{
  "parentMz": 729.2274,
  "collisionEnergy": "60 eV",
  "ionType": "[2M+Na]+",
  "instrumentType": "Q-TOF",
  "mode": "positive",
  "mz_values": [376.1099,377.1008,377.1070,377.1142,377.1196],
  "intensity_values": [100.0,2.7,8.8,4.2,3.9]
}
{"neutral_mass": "353.1187", "formula": "C16H17F2N3O4", "rdbe": "9"}
